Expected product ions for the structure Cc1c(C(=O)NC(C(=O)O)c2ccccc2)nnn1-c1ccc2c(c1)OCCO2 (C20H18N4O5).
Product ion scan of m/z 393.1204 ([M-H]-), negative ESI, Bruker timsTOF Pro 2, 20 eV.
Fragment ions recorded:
122.024 (4), 150.055 (4, C8H8NO2-), 160.042 (8, C9H6NO2-), 188.070 (2), 216.073 (41), 230.070 (3), 321.124 (19), 349.129 (100, C19H17N4O3-)
CCS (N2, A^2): 223.4
